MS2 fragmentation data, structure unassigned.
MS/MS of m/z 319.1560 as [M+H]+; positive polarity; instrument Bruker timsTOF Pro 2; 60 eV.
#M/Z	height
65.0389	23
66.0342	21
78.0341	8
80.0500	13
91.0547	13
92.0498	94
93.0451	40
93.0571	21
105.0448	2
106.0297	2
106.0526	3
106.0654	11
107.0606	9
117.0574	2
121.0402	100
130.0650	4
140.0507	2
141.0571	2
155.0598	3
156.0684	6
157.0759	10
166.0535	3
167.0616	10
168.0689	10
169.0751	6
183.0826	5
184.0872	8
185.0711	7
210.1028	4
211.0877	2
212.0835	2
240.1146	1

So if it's [M+H]+, the molecule itself is 319.1560 - 1.0073 = 318.1487 Da.
There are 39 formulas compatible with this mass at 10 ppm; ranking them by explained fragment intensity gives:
C16H19FN4O2 -1.5 ppm, 100%
C19H18N4O +2.1 ppm, 100%
C17H23N2O2P -3.1 ppm, 100%
Tie-break: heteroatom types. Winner C19H18N4O (+2.1 ppm, RDBE 13); runner-up C16H19FN4O2 needs more element kinds.
Interpreting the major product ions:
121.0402 C6H5N2O+, loss of C13H14N2
93.0571 C6H7N+, loss of C13H12N3O
93.0451 C5H5N2+, loss of C14H14N2O
92.0498 C6H6N+, loss of C13H13N3O
80.0500 C5H6N+, loss of C14H13N3O
Fragment-to-structure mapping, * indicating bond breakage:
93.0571 *Cc1ccccn1
93.0451 *Nc1ccc(*)cn1
92.0498 *Cc1ccccn1
80.0500 *c1ccccn1
The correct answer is N-(4-methylphenyl)-6-{[(pyridin-2-yl)methyl]amino}pyridine-3-carboxamide, C19H18N4O, SMILES Cc1ccc(NC(=O)c2ccc(NCc3ccccn3)nc2)cc1.
